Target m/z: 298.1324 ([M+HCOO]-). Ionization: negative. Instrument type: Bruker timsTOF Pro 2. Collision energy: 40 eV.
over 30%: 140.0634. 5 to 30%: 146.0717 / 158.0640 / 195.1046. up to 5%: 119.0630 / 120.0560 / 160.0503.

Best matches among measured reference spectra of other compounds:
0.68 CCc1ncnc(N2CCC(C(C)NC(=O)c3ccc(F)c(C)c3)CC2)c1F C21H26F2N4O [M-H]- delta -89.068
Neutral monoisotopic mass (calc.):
253.1339
Which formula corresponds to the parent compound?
C11H16FN5O
Determine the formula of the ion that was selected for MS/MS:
C12H17FN5O3-
Write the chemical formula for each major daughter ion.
195.1046 C9H12FN4-, 146.0717 C8H8N3-, 140.0634 C6H7FN3-
From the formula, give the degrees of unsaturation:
6
Q: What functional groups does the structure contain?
urea, pyrimidine, aryl fluoride
Annotated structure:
CCc1ncnc(N2CC(NC(=O)NC)C2)c1F
